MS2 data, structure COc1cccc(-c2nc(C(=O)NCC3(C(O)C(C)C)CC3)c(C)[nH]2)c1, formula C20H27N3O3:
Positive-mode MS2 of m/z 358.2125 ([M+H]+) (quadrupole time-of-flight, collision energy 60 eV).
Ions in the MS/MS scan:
Large, >30%: m/z 160.076,174.055,200.059 [C11H8N2O2+],215.082 [C12H11N2O2+]
Medium, 5-30%: m/z 117.058 [C8H7N+],119.049,133.065 [C9H9O+],134.060 [C8H8NO+],144.069 [C9H8N2+],146.060,172.064 [C10H8N2O+],187.087 [C11H11N2O+]
